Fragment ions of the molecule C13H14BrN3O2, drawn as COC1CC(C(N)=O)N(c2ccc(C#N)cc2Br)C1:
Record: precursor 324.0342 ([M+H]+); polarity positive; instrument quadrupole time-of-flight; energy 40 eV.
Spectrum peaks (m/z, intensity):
S (above 30% of base peak): 168.0690 [C11H8N2+]	246.9882 [C11H8BrN2+]. M (5-30%): 140.0489. W (below 5%): 141.0581	167.0616 [C11H7N2+]	206.9572 [C8H4BrN2+]	208.9549	279.0142 [C12H12BrN2O+].
CCS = 163.0
